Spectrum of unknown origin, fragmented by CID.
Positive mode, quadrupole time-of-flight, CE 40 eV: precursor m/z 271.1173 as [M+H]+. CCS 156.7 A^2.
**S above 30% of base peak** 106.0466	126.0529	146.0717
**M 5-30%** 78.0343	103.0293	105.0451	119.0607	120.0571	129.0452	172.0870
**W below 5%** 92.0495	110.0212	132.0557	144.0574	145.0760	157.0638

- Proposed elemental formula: C12H13F3N4
- Proposed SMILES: N#Cc1cccnc1N1CCN(CC(F)(F)F)CC1
- What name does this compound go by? 2-[4-(2,2,2-trifluoroethyl)piperazin-1-yl]pyridine-3-carbonitrile
